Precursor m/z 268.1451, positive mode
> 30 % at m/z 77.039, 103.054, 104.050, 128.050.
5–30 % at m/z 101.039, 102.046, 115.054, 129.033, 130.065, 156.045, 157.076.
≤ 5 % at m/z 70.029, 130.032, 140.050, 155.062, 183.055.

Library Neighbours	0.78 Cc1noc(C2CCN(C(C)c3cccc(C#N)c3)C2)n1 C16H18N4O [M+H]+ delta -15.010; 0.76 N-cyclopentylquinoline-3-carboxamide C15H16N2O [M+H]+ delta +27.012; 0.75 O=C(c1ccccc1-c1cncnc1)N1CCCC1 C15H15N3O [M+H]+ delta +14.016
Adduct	[M+H]+
Neutral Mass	267.1372
Candidate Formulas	C13H18FN3O2 (-1.8 ppm), C16H17N3O (+2.5 ppm), C9H14FN9 (+8.2 ppm), C12H23ClFNO2 (-8.7 ppm); 11 CHNOPSFCl formulas within 10 ppm
Formula	C16H17N3O
Precursor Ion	C16H18N3O+
Diagnostic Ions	77.039 = phenyl
Groups	amide, benzene ring, pyrimidine
Smiles	CC(NC(=O)c1cncnc1-c1ccccc1)C1CC1
Instrument	Bruker timsTOF Pro 2
Collision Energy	60 eV
Ccs	164.3
